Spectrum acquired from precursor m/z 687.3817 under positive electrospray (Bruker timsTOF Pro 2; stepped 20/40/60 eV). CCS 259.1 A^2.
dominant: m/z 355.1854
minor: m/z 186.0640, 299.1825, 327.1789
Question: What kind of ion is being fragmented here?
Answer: [2M+Na]+
Question: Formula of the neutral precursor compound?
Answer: C16H24N6O2
Question: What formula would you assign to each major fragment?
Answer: 355.1854 C16H24N6NaO2+
Question: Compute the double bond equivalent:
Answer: 8
Question: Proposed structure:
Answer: Cc1c(C(=O)N2CCCC2(C)CCCO)nnn1-c1ccn(C)n1
